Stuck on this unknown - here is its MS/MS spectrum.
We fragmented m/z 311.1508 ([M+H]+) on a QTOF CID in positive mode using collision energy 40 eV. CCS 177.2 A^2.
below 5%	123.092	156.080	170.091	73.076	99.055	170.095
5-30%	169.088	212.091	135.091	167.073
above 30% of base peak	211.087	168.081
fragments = 211.087 C13H11N2O+; 168.081 C12H10N+; 167.073 C12H9N+; 135.091 C8H11N2+
formula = C17H18N4O2
rdbe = 11
smiles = O=C1CN(C(=O)NCc2ccc(-c3cccnc3)cc2)CCN1
